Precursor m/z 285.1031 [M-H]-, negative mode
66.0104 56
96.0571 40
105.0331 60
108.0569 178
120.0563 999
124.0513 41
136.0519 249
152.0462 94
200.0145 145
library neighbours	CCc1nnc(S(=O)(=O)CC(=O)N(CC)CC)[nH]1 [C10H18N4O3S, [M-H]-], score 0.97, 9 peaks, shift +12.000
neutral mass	286.1100
formula	C11H18N4O3S
fragments	200.0145 C6H6N3O3S-, 96.0571 C4H6N3-, 66.0104 C2N3-
groups	amide, sulfone, piperidine
smiles	CCc1nnc(S(=O)(=O)CC(=O)N2CCCCC2)[nH]1
instrument	Bruker timsTOF Pro 2
collision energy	40 eV
ccs	163.9
